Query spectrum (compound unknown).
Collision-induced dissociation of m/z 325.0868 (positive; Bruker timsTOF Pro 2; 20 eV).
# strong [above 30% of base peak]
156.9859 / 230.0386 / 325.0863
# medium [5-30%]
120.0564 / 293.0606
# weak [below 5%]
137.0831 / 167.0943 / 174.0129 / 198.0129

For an [M+H]+ ion, the uncharged species has mass 325.0868 - 1.0073 = 324.0795 Da.
Taking C14H14ClFN4O2 from the 83 candidates at 10 ppm (+1.8 ppm error, RDBE 9).
Reading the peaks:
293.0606 C13H11ClFN4O+, loss of methanol (CH4O)
230.0386 C10H10ClFNO2+, loss of C4H5N3
198.0129 C9H6ClFNO+, loss of C5H9N3O
156.9859 C7H3ClFO+, loss of C7H12N4O
Answer: C14H14ClFN4O2, COC1CC(c2ncn[nH]2)N(C(=O)c2ccc(F)cc2Cl)C1
